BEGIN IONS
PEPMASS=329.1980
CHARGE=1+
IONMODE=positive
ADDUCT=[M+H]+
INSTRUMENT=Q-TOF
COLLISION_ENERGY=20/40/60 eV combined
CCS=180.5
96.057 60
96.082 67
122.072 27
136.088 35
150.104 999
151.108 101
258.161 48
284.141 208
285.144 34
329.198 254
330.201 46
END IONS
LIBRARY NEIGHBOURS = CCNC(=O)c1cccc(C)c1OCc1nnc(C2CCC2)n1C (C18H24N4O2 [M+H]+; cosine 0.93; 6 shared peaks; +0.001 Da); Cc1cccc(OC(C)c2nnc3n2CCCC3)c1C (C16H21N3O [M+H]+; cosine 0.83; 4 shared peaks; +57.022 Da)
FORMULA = C18H24N4O2
PRECURSOR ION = C18H25N4O2+
FRAGMENTS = 284.141 C16H18N3O2+, 258.161 C15H20N3O+, 150.104 C8H12N3+, 136.088 C7H10N3+, 96.057 C4H6N3+
GROUPS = amide, benzene ring
SMILES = CCNC(=O)c1cccc(C)c1OCc1nnc2n1CCCCC2
